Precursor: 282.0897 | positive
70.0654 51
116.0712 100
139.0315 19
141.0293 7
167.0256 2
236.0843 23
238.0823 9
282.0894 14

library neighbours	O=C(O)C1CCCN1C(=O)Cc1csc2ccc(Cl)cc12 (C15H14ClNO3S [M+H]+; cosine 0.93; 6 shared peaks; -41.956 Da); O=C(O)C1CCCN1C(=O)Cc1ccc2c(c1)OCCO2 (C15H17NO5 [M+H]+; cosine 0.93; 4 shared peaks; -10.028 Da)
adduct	[M+H]+
formula	C14H16ClNO3
fragments	236.0843 C13H15ClNO+, 116.0712 C5H10NO2+, 70.0654 C4H8N+
diagnostic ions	70.0654 = pyrrolinium (proline/pyrrolidine immonium)
smiles	O=C(O)C1CCCN1C(=O)CCc1cccc(Cl)c1
instrument	Bruker timsTOF Pro 2
collision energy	20 eV
ccs	157.2
